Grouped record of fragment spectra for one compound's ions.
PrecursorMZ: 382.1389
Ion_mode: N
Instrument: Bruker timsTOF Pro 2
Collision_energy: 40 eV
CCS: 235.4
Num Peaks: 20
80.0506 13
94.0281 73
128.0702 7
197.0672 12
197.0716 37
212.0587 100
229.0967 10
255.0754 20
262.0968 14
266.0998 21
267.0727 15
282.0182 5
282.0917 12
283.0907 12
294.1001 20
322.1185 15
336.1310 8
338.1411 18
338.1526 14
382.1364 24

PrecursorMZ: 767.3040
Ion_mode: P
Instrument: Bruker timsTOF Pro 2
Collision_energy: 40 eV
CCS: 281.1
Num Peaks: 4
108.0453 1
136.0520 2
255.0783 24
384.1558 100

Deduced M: 383.1462 from 382.1389 as [M-H]-, 383.1484 from 767.3040 as [2M+H]+.
formula: C20H21N3O5
fragments: from the [M-H]- precursor, 322.1185 C18H16N3O3-; 267.0727 C15H11N2O3-; 255.0754 C14H11N2O3-; 197.0716 C12H9N2O-; 94.0281 C5H4NO-
smiles: c1cc(OC)cc(C(=O)Nc2ccc(C(=O)N3CCC(C(=O)O)CC3)cc2)n1
name: 1-[4-(4-methoxypyridine-2-amido)benzoyl]piperidine-4-carboxylic acid
